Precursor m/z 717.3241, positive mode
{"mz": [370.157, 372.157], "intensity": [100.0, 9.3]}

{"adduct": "[2M+Na]+", "formula": "C18H25N3O2S", "instrument": "Bruker timsTOF Pro 2", "collision_energy": "60 eV", "ccs": "266.1"}
